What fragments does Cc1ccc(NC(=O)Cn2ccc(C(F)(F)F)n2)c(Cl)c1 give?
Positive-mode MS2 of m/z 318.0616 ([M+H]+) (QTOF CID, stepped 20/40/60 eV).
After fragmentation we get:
79.030 3 | 91.055 5 | 99.036 7 | 101.020 12 | 102.017 4 | 106.066 3 | 118.066 3 | 119.073 3 | 122.022 2 | 129.027 3 | 142.043 12 | 149.033 100 | 154.043 31 | 182.037 5 | 300.052 44 | 318.063 35
Ion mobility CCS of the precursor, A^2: 166.7
